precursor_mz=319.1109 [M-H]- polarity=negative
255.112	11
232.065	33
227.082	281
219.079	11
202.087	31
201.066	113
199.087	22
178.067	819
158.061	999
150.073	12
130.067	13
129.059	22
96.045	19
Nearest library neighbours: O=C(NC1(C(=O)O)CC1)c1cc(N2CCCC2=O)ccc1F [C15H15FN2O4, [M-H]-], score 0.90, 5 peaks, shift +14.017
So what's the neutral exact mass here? 320.1172
Formulas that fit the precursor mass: C11H20F4N2O2S (0.0 ppm), C18H21ClO3 (+0.8 ppm), C12H24F3O2PS (-1.5 ppm), C16H17FN2O4 (+2.9 ppm), C7H16F4N8S (+8.4 ppm); 59 CHNOPSFCl formulas within 10 ppm
Anyone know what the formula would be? C16H17FN2O4
State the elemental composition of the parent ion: C16H16FN2O4-
Fragment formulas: 227.082 C13H11N2O2-; 202.087 C12H12NO2-; 201.066 C11H9N2O2-; 178.067 C10H9FNO-; 158.061 C10H8NO-
Which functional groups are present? carboxylic acid, amide, lactam, benzene ring, aryl fluoride
Identify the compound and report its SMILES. O=C(NC1(C(=O)O)CCC1)c1cc(N2CCCC2=O)ccc1F
Library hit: 1-[2-fluoro-5-(2-oxopyrrolidin-1-yl)benzamido]cyclobutane-1-carboxylic acid
Which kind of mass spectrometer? Bruker timsTOF Pro 2
CE: 40 eV
Collision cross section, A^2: 182.9
